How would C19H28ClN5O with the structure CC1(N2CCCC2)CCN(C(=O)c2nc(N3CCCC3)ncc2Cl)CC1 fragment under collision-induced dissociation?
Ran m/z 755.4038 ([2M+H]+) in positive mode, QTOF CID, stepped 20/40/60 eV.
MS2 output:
30-100%:
378.2062
5-30%:
239.0698
0-5%:
72.0816,227.0696
Collision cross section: 268.6
